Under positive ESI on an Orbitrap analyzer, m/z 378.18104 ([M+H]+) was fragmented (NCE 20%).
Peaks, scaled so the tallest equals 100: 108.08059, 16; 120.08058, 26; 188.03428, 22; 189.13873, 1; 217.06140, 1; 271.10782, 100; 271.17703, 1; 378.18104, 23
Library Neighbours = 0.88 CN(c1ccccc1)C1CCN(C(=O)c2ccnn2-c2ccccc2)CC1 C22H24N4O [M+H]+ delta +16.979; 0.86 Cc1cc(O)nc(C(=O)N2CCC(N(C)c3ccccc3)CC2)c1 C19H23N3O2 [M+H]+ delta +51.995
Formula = C22H23N3O3
Fragments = 271.10782 C15H15N2O3+, 188.03428 C10H6NO3+, 120.08058 C8H10N+
Rdbe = 13
Groups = amide; imide; aniline nitrogen; benzene ring; piperidine
Smiles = CN1C(=O)c2ccc(C(=O)N3CCC(N(C)c4ccccc4)CC3)cc2C1=O
